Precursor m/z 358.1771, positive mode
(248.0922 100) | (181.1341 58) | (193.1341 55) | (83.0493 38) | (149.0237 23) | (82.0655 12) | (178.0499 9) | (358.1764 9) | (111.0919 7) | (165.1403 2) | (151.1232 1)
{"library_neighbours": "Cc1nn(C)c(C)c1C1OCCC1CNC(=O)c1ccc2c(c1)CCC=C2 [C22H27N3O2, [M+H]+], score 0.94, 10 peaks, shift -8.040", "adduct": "[M+H]+", "formula": "C19H23N3O4", "precursor_ion": "C19H24N3O4+", "fragments": "248.0922 C13H14NO4+, 193.1341 C11H17N2O+, 181.1341 C10H17N2O+", "smiles": "Cc1nn(C)c(C)c1C1OCCC1CNC(=O)c1ccc2c(c1)OCO2", "instrument": "Bruker timsTOF Pro 2", "collision_energy": "20 eV", "ccs": "182.6"}
